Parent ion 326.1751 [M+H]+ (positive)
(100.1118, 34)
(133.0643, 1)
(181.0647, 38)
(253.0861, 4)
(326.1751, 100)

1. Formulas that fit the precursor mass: C20H23NO3 (+0.1 ppm), C12H27N3O5S (+2.1 ppm), C13H29ClN3O2P (-2.4 ppm), C15H26F3NOS (-2.8 ppm), C17H24FNO4 (-3.4 ppm); 16 CHNOPSFCl formulas within 5 ppm
2. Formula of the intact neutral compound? C20H23NO3
3. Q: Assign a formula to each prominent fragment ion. 253.0861 C16H13O3+; 181.0647 C13H9O+; 100.1118 C6H14N+
4. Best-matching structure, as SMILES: C(COC(=O)C1c2ccccc2Oc2ccccc21)N(CC)CC
5. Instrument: Orbitrap ID-X
6. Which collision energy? 20% (normalized)
